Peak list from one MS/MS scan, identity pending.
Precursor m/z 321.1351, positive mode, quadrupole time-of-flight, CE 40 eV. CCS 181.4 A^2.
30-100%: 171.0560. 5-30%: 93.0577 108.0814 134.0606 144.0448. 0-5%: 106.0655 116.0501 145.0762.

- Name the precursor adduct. [M+H]+
- What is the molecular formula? C18H16N4O2
- Best-matching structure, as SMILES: Cc1cc(NC(=O)c2c[nH]nc2-c2ccccc2)ccc1C(N)=O
